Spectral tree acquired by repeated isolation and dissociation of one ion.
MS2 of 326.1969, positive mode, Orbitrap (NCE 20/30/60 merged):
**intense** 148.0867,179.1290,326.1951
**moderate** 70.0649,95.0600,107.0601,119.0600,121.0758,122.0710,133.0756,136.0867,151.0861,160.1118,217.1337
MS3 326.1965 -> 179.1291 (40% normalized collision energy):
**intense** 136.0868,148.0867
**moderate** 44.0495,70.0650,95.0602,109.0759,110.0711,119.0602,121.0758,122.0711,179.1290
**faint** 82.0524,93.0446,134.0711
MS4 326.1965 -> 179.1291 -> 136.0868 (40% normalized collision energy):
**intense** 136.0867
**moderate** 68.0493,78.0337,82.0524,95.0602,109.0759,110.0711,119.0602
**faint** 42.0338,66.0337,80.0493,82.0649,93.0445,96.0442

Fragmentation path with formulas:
C18H24N5O+ -(C9H9NO)-> C9H15N4+ -(C2H5N)-> C7H10N3+
Question: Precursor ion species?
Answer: [M+H]+
Question: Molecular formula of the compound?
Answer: C18H23N5O
Question: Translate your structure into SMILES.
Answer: Cc1cc(C)cc(NC(=O)N(C)C2CN(c3ccc(C)nn3)C2)c1
